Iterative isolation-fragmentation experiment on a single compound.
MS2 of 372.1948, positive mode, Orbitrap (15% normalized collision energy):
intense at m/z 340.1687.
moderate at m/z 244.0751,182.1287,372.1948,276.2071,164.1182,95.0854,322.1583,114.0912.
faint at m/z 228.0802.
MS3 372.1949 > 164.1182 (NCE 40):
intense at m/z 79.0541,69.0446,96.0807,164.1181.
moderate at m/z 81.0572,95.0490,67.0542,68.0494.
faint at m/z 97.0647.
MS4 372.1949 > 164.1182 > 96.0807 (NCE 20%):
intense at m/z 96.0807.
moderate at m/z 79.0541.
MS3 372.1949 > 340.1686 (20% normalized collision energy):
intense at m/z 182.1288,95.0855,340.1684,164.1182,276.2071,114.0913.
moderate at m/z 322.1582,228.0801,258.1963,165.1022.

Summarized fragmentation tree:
C17H30N3O4S+ -(C8H16O4S)-> C9H14N3+ -(C3H4N2)-> C6H10N+
C17H30N3O4S+ -(CH4O)-> C16H26N3O3S+
1. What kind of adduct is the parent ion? [M+H]+
2. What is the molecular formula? C17H29N3O4S
3. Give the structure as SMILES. O(C)C1(CS(=O)(=O)NC2CC(Cn3cccn3)CC2O)CCCCC1
